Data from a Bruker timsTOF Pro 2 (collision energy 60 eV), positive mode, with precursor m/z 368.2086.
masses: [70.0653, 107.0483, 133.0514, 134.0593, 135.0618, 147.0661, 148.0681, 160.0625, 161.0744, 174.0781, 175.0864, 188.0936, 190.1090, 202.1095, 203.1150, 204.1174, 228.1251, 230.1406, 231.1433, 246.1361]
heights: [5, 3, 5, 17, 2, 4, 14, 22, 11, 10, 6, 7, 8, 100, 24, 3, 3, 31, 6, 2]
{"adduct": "[M+H]+", "neutral_mass": "367.2008", "precursor_ion": "C20H26N5O2+", "fragments": "230.1406 C12H16N5+; 202.1095 C10H12N5+; 160.0625 C7H6N5+", "diagnostic_ions": "70.0653 = pyrrolinium (proline/pyrrolidine immonium)", "formula": "C20H25N5O2", "rdbe": "11", "groups": "alcohol; aniline nitrogen; benzene ring; pyrrolidine; imidazole; pyrimidine", "smiles": "Cc1cccc(C)c1OCC(O)Cn1cnc2c(N3CCCC3)ncnc21"}
